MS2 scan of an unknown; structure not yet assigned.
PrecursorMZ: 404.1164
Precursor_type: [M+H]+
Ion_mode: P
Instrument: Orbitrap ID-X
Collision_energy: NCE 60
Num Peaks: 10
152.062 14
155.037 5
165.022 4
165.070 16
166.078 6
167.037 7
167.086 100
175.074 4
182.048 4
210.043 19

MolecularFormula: C23H18ClN3O2. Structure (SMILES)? Cc1nc2ccc(Cl)cn2c(=O)c1NC(=O)C(c1ccccc1)c1ccccc1.
